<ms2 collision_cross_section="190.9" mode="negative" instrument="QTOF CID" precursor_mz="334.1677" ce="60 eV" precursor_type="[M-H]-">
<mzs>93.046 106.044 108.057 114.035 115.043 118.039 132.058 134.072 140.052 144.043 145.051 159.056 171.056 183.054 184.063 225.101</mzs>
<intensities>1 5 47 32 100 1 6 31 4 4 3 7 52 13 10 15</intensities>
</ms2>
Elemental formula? C19H21N5O
Give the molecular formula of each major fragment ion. 171.056 C10H7N2O-, 115.043 C8H5N-, 108.057 C5H6N3-
Groups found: amide, benzene ring, indole, piperidine
Annotated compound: N-[1-(1H-indole-6-carbonyl)piperidin-4-yl]-6-methylpyridazin-3-amine
Candidate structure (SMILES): Cc1ccc(NC2CCN(C(=O)c3ccc4cc[nH]c4c3)CC2)nn1
